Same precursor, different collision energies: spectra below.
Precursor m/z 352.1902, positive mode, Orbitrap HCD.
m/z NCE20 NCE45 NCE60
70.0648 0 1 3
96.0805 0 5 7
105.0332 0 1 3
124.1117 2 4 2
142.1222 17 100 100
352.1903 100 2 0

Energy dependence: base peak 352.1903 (C22H26NO3+) at low CE -> 142.1222 (C8H16NO+) at high CE.
1. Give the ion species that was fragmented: [M]+
2. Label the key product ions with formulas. 142.1222 C8H16NO+
3. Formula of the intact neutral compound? C22H26NO3+
4. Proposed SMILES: c1ccccc1C(O)(C(=O)OC1C[N+]2(C)CCC1CC2)c1ccccc1
